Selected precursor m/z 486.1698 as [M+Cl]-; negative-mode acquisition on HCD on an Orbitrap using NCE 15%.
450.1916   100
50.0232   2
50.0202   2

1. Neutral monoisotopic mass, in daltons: 451.2008
2. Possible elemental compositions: C27H25N5O2 (-0.9 ppm), C18H27FN9O2P (-1.2 ppm), C18H30F5NO6 (+2.4 ppm); 78 CHNOPSFCl formulas within 5 ppm
3. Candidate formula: C27H25N5O2
4. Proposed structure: COc1ccc2c(Nc3cc(NC(=O)c4cccc(C(C)(C)C#N)c4)ccc3C)ncnc2c1
